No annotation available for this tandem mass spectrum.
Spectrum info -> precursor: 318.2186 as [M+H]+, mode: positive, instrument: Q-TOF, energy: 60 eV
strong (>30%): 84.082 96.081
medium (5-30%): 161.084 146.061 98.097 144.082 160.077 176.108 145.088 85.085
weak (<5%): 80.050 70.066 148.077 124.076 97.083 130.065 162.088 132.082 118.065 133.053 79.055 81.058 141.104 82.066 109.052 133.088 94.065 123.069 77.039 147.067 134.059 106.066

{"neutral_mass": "317.2103", "diagnostic_ions": "84.082 = tetrahydropyridinium (piperidine type); 70.066 = pyrrolinium (proline/pyrrolidine immonium)", "formula": "C18H27N3O2", "smiles": "N1(CC(=O)N2CCCC2)CCC(Nc2ccccc2OC)CC1"}
